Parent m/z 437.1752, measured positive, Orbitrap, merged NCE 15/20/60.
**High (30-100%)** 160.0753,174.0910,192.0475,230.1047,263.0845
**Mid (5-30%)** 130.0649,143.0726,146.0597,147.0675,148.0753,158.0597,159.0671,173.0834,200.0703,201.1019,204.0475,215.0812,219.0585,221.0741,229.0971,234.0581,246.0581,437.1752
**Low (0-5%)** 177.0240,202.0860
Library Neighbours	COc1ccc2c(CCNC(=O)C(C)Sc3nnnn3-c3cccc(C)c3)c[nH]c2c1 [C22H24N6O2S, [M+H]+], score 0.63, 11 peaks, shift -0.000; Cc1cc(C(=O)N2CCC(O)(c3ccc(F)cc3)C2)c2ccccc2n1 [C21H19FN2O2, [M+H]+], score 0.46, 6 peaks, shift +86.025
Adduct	[M+H]+
Neutral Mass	436.1681
Candidate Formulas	C14H25F5N6O2S (-0.1 ppm), C22H24N6O2S (-0.5 ppm), C27H26F2OS (+1.6 ppm), C20H29N4O3PS (-4.3 ppm), C14H28F3N4O6P (-4.4 ppm); 108 CHNOPSFCl formulas within 5 ppm
Formula	C22H24N6O2S
Fragments	263.0845 C13H15N2O2S+; 221.0741 C11H13N2OS+; 200.0703 C12H10NO2+; 174.0910 C11H12NO+; 160.0753 C10H10NO+
Smiles	CCc1ccccc1-n1nnnc1SCC(=O)NCCc1c[nH]c2cc(OC)ccc12
